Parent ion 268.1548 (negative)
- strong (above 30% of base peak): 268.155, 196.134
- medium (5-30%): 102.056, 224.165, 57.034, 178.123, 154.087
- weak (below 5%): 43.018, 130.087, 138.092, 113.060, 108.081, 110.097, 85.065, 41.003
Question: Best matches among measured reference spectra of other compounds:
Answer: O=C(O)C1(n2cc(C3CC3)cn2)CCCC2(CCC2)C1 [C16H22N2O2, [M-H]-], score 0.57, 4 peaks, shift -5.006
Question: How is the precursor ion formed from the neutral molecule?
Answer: [M-H]-
Question: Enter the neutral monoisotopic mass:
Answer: 269.1627
Question: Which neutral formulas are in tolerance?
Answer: C9H24ClN5O2 (+0.8 ppm), C8H24N5O3P (+1.5 ppm), C12H25F2NOS (-1.5 ppm), C14H23NO4 (-2.3 ppm), C15H24FNS (+2.7 ppm); 7 CHNOPSFCl formulas within 5 ppm
Question: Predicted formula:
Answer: C14H23NO4
Question: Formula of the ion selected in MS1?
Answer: C14H22NO4-
Question: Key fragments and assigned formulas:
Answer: 224.165 C13H22NO2-, 196.134 C11H18NO2-, 178.123 C11H16NO-, 102.056 C4H8NO2-, 57.034 C3H5O-
Question: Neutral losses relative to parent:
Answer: CO2 (carbon dioxide) to 224.165
Question: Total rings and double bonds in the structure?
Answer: 4
Question: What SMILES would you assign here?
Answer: O(CC)C(CC)C(=O)N1CCC2(CC1)CC2C(=O)O
Question: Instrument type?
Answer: Orbitrap ID-X
Question: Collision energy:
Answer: NCE 30
